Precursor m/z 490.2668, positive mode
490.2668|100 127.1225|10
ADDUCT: [M+H]+
CANDIDATE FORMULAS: C18H41Cl2N7O4 (-0.4 ppm), C25H31N9O2 (-1.1 ppm), C29H38ClF2NO (-3.0 ppm), C19H44ClN5O3S2 (+4.3 ppm), C19H41F2N5O3S2 (-4.8 ppm); 79 CHNOPSFCl formulas within 5 ppm
FORMULA: C25H31N9O2
FRAGMENTS: 127.1225 C7H15N2+
NAME: golidocitinib
SMILES: c1cnc(Nc2cn(C)nc2OC)nc1-c1c[nH]c2c(NC(=O)C(C)N3CCN(C)CC3)cccc12
INSTRUMENT: Orbitrap ID-X
COLLISION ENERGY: NCE 20%
